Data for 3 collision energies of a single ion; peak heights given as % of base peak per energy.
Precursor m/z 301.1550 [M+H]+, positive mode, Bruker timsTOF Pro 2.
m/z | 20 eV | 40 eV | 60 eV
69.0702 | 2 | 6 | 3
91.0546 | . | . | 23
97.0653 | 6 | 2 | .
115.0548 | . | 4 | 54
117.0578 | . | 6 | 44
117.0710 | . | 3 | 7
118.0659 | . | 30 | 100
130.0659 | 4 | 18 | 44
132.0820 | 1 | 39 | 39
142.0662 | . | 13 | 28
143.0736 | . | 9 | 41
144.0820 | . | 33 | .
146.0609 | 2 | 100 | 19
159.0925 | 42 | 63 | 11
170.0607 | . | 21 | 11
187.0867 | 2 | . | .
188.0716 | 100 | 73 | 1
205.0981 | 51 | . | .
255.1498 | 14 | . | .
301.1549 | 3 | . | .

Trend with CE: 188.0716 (C11H10NO2+) dominant early, 118.0659 (C8H8N+) dominant late.
Annotate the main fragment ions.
255.1498 C16H19N2O+, 205.0981 C11H13N2O2+, 188.0716 C11H10NO2+, 170.0607 C11H8NO+, 159.0925 C10H11N2+, 146.0609 C9H8NO+, 144.0820 C10H10N+, 143.0736 C10H9N+
Which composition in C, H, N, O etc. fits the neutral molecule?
C17H20N2O3
What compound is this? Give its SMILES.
c1cccc2c(CC(NC(=O)C3CCCC3)C(=O)O)c[nH]c12
